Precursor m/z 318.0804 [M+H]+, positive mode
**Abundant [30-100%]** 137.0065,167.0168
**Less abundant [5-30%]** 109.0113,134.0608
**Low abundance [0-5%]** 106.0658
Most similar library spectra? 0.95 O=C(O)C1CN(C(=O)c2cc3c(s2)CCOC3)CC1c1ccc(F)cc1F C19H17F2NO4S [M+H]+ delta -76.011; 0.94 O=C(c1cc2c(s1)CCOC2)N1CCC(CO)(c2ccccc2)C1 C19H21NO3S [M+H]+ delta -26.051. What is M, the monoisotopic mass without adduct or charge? 317.0722. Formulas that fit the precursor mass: C16H15NO4S (+3.0 ppm), C10H18Cl2FN3O3 (+6.9 ppm), C17H16FNS2 (+7.3 ppm); 56 CHNOPSFCl formulas within 10 ppm. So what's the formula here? C16H15NO4S. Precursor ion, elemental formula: C16H16NO4S+. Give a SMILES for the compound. O=C(O)Cc1ccccc1NC(=O)c1cc2c(s1)CCOC2. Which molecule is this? 2-(2-{4H,6H,7H-thieno[3,2-c]pyran-2-amido}phenyl)acetic acid. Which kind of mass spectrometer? Bruker timsTOF Pro 2. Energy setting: 20/40/60 eV combined. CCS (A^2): 173.0.
